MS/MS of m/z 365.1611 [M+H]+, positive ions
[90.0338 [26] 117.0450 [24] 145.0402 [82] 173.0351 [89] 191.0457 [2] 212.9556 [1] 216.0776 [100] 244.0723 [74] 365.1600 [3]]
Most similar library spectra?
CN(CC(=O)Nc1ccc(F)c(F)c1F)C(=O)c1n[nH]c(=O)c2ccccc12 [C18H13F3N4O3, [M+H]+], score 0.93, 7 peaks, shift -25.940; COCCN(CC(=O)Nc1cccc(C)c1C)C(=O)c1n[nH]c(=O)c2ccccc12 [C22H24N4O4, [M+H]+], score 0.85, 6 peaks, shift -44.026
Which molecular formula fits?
C20H20N4O3
Loss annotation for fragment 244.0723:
C8H11N
What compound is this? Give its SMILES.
Cc1ccc(C)c(NC(=O)CN(C)C(=O)c2n[nH]c(=O)c3ccccc23)c1
Which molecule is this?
N-(2,5-dimethylphenyl)-2-[N-methyl-1-(4-oxo-3,4-dihydrophthalazin-1-yl)formamido]acetamide
Instrument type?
Bruker timsTOF Pro 2
Which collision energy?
20/40/60 eV combined
Collision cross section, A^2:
186.7
